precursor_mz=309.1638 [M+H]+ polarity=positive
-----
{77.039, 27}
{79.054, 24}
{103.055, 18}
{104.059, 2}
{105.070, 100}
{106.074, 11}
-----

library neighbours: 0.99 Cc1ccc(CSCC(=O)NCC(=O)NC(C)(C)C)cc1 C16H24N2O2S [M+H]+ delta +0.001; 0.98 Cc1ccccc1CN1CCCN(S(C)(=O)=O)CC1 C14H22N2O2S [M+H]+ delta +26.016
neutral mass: 308.1558
formula: C16H24N2O2S
fragments: 105.070 C8H9+, 79.054 C6H7+, 77.039 C6H5+
groups: amide, thioether, benzene ring
smiles: Cc1cccc(CSCC(=O)NCC(=O)NC(C)(C)C)c1
instrument: Bruker timsTOF Pro 2
collision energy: 60 eV
ccs: 172.6
